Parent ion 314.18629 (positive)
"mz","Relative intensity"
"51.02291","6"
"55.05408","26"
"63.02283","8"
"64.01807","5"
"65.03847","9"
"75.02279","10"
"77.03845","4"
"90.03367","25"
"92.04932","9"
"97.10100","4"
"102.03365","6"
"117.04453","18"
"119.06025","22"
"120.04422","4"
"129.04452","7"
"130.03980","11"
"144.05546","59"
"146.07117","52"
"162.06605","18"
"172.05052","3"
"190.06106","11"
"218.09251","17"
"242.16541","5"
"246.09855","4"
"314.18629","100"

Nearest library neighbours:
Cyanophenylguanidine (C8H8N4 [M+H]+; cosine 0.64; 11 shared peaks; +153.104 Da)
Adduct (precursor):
[M+H]+
Elemental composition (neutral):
C18H23N3O2
Give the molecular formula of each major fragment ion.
218.09251 C11H12N3O2+, 190.06106 C9H8N3O2+, 162.06605 C8H8N3O+, 146.07117 C8H8N3+, 144.05546 C8H6N3+, 129.04452 C8H5N2+, 65.03847 C5H5+, 55.05408 C4H7+
Proposed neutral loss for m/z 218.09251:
C7H12
Rings/DBs:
9
Molecular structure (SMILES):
CCOC(=O)c1nc2ccccc2nc1NC1CCC(C)CC1
MS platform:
Orbitrap ID-X, MSn scans merged into one pseudo-MS2
CE:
stepped or merged NCE 20/40/45/60
